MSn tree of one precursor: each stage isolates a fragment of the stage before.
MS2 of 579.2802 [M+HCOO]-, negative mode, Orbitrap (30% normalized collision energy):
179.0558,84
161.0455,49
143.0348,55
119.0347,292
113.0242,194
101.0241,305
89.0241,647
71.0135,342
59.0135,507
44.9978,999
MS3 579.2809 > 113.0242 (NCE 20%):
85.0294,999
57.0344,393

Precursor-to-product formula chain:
C30H43O11- -(C25H38O8)-> C5H5O3-
Question: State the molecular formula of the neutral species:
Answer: C29H42O9
Question: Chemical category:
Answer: Steroids and steroid derivatives / Steroidal glycosides
Question: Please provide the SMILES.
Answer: CC12CCC(OC3OC(CO)C(O)C(O)C3O)CC1=CCC1C2CCC2(C)C(C3=CC(=O)OC3)CCC12O
